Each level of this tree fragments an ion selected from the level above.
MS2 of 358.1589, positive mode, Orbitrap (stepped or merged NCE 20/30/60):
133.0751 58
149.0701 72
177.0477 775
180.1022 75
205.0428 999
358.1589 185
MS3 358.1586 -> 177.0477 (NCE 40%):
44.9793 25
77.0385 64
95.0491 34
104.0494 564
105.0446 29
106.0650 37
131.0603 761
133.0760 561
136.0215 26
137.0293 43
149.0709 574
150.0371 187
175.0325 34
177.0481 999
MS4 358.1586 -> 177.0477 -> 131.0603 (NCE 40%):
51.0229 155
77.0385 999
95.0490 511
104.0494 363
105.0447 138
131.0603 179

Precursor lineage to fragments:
C19H24N3O2S+ -(C10H15NO2)-> C9H9N2S+ -(CH2S)-> C8H7N2+
ADDUCT	[M+H]+
FORMULA	C19H23N3O2S
SMILES	COCCn1c(C)cc(C(=O)CSc2nc(C)cc(C)c2C#N)c1C
